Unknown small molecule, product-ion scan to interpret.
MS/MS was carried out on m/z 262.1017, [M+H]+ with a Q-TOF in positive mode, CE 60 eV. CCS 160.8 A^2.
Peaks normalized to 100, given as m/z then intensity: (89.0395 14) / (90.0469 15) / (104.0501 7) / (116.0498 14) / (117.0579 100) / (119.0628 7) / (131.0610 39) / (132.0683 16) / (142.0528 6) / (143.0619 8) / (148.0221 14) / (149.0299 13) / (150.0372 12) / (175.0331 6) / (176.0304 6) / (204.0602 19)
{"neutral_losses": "C4H9NO (morpholine) to 175.0331", "formula": "C13H15N3OS", "smiles": "Cc1ncccc1-c1csc(N2CCOCC2)n1", "name": "4-[4-(2-methylpyridin-3-yl)-1,3-thiazol-2-yl]morpholine"}
